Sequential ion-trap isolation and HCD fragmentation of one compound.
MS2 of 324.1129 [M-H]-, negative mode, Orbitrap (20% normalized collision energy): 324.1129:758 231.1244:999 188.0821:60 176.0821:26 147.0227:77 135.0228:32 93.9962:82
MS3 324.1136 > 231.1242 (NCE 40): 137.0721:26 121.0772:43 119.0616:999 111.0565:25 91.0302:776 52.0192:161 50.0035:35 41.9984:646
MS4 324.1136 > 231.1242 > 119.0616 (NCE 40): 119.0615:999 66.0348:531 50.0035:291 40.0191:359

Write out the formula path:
C13H18N5O3S- -(CH3NO2S)-> C12H15N4O- -(C5H8N2O)-> C7H7N2-
Deduce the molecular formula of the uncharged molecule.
C13H19N5O3S
What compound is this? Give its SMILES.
CNS(=O)(=O)N1CCN(C(=O)c2ccnc(C3CC3)n2)CC1
